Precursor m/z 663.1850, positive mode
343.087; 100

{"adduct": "[2M+Na]+", "neutral_mass": "320.0972", "formula": "C16H14F2N2O3", "instrument": "Bruker timsTOF Pro 2", "collision_energy": "40 eV", "ccs": "239.0"}
